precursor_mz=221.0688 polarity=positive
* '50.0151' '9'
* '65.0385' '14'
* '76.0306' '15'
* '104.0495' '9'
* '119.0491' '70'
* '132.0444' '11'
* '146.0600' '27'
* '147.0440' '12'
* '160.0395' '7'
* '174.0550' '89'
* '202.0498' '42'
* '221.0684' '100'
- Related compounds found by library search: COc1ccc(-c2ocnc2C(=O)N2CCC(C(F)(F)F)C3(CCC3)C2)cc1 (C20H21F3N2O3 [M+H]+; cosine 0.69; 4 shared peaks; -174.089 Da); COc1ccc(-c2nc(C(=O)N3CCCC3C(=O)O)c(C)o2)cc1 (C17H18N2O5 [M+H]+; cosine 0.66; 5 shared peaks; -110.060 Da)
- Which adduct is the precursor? [M]+
- Candidate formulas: C11H11NO4 (+2.4 ppm), C8H12FNO5 (-2.7 ppm), C9H13F2NOS (+3.4 ppm), C12H7N5 (-3.6 ppm)
- Formula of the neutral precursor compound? C11H11NO4
- Annotated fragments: 202.0498 C11H8NO3+, 174.0550 C10H8NO2+, 147.0440 C9H7O2+, 146.0600 C9H8NO+, 132.0444 C8H6NO+
- What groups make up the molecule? carboxylic acid, methoxy, benzene ring, indole
- Give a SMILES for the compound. COc1cc(OC)c2[nH]c(C(=O)O)cc2c1
- Which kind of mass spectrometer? Orbitrap ID-X, MSn scans merged into one pseudo-MS2
- Which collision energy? stepped or merged NCE 20/40/45/60
